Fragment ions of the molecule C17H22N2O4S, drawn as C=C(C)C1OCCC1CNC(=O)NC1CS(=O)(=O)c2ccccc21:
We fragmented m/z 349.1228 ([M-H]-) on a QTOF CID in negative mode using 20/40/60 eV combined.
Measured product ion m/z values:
77.040:7[C6H5-] 78.986:4[CH3O2S-] 111.082:8[C7H11O-] 116.051:5[C8H6N-] 118.066:55[C8H8N-] 144.045:12[C9H6NO-] 155.017:6[C7H7O2S-] 165.001:8[C8H5O2S-] 182.028:100[C8H8NO2S-] 183.115:4[C9H15N2O2-] 285.159:16[C17H21N2O2-] 349.123:96[C17H21N2O4S-]
CCS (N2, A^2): 184.0
